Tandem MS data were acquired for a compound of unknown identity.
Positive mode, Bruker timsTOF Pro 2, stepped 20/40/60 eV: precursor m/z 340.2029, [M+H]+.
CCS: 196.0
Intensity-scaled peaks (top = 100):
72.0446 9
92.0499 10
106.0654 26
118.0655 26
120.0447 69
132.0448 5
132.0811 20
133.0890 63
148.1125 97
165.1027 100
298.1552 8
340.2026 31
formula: C20H25N3O2
smiles: c1ccc(C(C)C)c(NCC(=O)Nc2ccc(C(=O)N(C)C)cc2)c1
